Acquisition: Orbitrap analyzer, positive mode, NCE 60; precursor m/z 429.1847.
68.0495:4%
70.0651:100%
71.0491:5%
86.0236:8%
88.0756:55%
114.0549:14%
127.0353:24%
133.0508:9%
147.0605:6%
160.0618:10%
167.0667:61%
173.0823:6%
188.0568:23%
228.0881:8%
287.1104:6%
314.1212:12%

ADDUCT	[M+H]+
FORMULA	C21H22F2N6O2
SMILES	Fc1ccc(F)c(C2CCCN2c2ccn3ncc(NC(=O)N4CCC(O)C4)c3n2)c1
NAME	Larotrectinib
